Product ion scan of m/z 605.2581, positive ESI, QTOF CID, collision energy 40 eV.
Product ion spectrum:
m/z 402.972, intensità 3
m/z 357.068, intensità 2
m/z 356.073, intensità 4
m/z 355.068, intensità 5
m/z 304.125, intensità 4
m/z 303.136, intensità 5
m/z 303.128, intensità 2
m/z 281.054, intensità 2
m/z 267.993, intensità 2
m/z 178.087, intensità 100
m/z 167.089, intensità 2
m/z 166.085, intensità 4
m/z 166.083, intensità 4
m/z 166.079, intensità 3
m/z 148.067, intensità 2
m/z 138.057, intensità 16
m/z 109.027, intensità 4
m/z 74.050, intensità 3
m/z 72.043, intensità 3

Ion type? [2M+H]+. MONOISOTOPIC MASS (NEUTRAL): 302.1267. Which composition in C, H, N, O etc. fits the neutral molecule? C16H18N2O4. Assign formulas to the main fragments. 178.087 C10H12NO2+, 166.085 C9H12NO2+, 138.057 C7H8NO2+, 109.027 C6H5O2+. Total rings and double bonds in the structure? 9. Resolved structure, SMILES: C(NC(=O)c1ccc(C)o1)c1ccc(OCC(=O)NC)cc1.
